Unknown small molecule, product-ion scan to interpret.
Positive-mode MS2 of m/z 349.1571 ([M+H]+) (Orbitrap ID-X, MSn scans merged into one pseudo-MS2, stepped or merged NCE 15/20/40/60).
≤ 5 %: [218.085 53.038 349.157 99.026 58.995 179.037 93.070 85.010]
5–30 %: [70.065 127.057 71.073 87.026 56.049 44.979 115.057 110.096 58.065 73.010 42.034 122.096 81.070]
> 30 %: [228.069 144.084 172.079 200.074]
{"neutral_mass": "348.1508", "formula": "C18H24N2O3S", "rdbe": "8", "smiles": "CCC1SC(CC)C(=O)N(CC(=O)Nc2cccc(C)c2C)C1=O"}
